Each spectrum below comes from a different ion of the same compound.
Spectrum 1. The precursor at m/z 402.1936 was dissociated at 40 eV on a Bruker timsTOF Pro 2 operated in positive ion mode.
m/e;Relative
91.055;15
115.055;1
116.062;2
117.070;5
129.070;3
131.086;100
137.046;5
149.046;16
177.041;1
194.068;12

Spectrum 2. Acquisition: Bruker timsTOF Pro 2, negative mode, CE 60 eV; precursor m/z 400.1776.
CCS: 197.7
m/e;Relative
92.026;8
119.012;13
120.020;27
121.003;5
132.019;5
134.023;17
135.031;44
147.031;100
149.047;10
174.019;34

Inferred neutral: 401.1863 from 402.1936 as [M+H]+; 401.1849 from 400.1776 as [M-H]-
Neutral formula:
C23H23N5O2
Q: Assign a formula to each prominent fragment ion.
from the [M-H]- precursor, 174.019 C7H2N4O2-; 149.047 C6H5N4O-; 147.031 C6H3N4O-; 135.031 C5H3N4O-; 120.020 C5H2N3O-
Top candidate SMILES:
c1(=O)ncnc2n(CC(=O)NC(CCCc3ccccc3)c3ccccc3)[nH]cc1-2
Compound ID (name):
N-(1,4-diphenylbutyl)-2-{4-oxo-1H,2H,4H-pyrazolo[3,4-d]pyrimidin-1-yl}acetamide
